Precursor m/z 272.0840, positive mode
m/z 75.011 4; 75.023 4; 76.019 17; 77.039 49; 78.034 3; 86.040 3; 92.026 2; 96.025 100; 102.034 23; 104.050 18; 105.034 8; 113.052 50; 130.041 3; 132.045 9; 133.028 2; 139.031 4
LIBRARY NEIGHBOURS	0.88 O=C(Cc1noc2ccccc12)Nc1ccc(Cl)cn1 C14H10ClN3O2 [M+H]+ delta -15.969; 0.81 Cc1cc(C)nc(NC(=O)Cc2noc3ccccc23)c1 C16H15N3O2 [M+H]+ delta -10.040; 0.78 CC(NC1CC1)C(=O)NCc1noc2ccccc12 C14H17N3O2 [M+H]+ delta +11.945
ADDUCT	[M+H]+
NEUTRAL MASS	271.0757
CANDIDATE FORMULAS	C15H14NO2P (+1.9 ppm), C12H15FNO3P (-2.3 ppm), C14H10FN3O2 (+3.8 ppm), C8H12F3N3O4 (-4.7 ppm), C7H7F2N9O (+9.4 ppm); 26 CHNOPSFCl formulas within 10 ppm
FORMULA	C14H10FN3O2
PRECURSOR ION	C14H11FN3O2+
FRAGMENTS	113.052 C5H6FN2+, 96.025 C5H3FN+, 77.039 C6H5+
RDBE	11
SMILES	O=C(Cc1noc2ccccc12)Nc1ccc(F)cn1
INSTRUMENT	Bruker timsTOF Pro 2
COLLISION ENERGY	60 eV
CCS	158.2
